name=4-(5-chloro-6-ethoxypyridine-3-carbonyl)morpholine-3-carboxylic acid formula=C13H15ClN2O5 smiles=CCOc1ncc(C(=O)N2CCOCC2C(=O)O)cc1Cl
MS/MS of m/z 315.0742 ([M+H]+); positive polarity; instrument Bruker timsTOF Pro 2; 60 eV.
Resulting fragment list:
**abundant (> 30 %)** 155.986 127.991 72.984
**less abundant (5–30 %)** 173.996 158.001 139.990 111.996 99.995 86.060 76.019
**low abundance (≤ 5 %)** 182.996 130.006 100.980 88.979
Ion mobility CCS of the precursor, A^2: 172.8
